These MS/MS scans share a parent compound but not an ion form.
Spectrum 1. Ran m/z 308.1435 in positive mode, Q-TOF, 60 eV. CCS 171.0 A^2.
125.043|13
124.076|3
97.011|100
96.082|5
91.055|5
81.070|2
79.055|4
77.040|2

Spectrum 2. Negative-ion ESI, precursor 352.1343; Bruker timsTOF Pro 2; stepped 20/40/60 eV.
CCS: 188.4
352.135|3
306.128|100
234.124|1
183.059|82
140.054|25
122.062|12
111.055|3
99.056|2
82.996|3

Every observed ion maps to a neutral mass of 307.1362 from 308.1435 as [M+H]+, 307.1361 from 352.1343 as [M+HCOO]-.
1. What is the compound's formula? C15H21N3O2S
2. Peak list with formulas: from the [M+H]+ precursor, 125.043 C7H9S+; 97.011 C5H5S+; 96.082 C6H10N+; 79.055 C6H7+
3. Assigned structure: CCC(NC(=O)NC1CC(=O)N(C2CC2)C1)c1cccs1
